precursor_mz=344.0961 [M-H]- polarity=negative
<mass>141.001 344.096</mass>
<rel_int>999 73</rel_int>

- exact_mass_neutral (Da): 345.1035
- Which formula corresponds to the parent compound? C18H19NO4S
- Parent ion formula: C18H18NO4S-
- Which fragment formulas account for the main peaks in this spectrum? 141.001 C6H5O2S-
- SMILES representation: c1cccc(S(=O)(=O)Cc2ccccc2NC(=O)C2CCOC2)c1
- Instrument: Bruker timsTOF Pro 2
- CE: 20 eV
- Collision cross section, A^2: 182.4
